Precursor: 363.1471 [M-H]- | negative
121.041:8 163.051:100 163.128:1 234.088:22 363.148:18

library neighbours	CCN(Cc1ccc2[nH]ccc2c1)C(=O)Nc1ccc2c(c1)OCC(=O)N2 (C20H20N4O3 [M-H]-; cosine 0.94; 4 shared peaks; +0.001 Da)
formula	C20H20N4O3
fragments	234.088 C11H12N3O3-, 163.051 C8H7N2O2-, 121.041 C6H5N2O-
groups	lactam, urea, benzene ring, indole
smiles	CCN(Cc1ccc2[nH]ccc2c1)C(=O)Nc1ccc2c(c1)NC(=O)CO2
instrument	Bruker timsTOF Pro 2
collision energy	20 eV
ccs	182.9
